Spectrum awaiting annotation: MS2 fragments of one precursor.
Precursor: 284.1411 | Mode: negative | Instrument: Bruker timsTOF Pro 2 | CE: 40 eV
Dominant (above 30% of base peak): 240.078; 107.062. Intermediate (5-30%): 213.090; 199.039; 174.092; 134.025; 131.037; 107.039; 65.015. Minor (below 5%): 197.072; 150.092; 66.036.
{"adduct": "[M-H]-", "formula": "C16H19N3O2", "smiles": "c1(C2CC2)cc(C(=O)Nc2cccc(OCCC)c2)n[nH]1"}
